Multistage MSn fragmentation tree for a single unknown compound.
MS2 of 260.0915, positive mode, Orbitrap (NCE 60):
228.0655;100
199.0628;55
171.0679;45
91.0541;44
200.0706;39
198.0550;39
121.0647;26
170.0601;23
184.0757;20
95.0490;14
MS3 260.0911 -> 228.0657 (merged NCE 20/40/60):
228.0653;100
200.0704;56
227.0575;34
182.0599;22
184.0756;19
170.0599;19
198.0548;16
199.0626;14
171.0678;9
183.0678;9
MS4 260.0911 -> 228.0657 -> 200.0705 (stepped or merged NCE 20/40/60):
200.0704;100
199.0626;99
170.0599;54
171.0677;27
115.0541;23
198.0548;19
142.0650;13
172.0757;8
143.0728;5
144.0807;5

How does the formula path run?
C14H14NO4+ -(CH4O)-> C13H10NO3+ -(CO)-> C12H10NO2+
- Ion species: [M+H]+
- Formula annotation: C14H13NO4
- Can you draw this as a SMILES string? COc1ccc(C)cc1-n1cc(C(=O)O)ccc1=O
